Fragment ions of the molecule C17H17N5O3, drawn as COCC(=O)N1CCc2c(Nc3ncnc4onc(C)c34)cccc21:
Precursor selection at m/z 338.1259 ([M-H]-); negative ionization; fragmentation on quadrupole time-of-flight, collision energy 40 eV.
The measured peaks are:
m/e;RA;Annotation
175.0624;17;
250.0737;10;C13H8N5O-
264.0889;100;C14H10N5O-
266.1037;45;C14H12N5O-
268.0984;8;
278.0684;17;C14H8N5O2-
320.1141;7;C17H14N5O2-
338.1258;18;C17H16N5O3-
